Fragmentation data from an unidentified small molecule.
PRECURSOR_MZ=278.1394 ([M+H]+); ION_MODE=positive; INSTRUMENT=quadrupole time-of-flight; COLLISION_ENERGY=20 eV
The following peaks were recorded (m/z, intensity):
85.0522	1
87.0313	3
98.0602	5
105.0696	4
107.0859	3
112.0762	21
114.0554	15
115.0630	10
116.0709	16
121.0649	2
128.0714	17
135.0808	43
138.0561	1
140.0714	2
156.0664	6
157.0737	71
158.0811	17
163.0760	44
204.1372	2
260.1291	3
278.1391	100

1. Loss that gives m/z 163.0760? C5H9NO2
2. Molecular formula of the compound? C15H19NO4
3. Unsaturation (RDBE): 7
4. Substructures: carboxylic acid, amide, benzene ring, pyrrolidine
5. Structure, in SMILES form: O(CC(=O)N1CCC(C(=O)O)C1)c1c(C)cccc1C
